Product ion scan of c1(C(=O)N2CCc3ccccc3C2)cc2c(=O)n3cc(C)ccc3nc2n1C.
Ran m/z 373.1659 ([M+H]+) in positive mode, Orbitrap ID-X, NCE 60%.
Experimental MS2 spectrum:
strong (>30%): 115.054 117.070 142.065 143.060 160.076 213.090 214.097 269.103
